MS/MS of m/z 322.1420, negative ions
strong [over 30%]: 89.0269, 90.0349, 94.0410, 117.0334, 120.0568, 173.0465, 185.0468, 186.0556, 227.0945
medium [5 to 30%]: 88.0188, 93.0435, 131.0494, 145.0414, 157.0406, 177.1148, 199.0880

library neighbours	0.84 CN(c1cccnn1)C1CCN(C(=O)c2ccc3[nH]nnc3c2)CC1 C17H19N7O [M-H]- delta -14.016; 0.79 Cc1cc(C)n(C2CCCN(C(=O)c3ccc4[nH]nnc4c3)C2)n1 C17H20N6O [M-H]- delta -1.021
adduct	[M-H]-
candidate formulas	C16H17N7O (-0.6 ppm), C14H26ClNO5 (-2.1 ppm), C11H17F4N7 (+3.5 ppm), C20H21NO3 (-8.9 ppm); 35 CHNOPSFCl formulas within 10 ppm
formula	C16H17N7O
smiles	O=C(c1ccc2[nH]nnc2c1)N1CCC(Nc2cccnn2)CC1
instrument	Bruker timsTOF Pro 2
collision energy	60 eV
ccs	187.0
